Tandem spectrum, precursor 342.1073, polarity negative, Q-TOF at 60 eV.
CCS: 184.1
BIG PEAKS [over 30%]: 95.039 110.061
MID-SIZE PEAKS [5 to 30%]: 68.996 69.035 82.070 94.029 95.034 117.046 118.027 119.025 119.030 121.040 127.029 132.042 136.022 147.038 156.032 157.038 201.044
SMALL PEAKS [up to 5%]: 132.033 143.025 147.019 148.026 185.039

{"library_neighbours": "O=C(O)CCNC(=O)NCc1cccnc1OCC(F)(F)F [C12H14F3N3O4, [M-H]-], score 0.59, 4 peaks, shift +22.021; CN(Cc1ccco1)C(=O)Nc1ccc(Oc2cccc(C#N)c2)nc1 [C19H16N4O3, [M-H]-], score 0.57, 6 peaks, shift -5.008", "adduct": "[M-H]-", "neutral_mass": "343.1144", "formula": "C15H16F3N3O3", "fragments": "119.025 C6H3N2O-; 117.046 C7H5N2-; 110.061 C6H8NO-; 94.029 C5H4NO-; 68.996 CF3-", "smiles": "CCc1nc(C)c(C(=O)NCc2cccnc2OCC(F)(F)F)o1"}
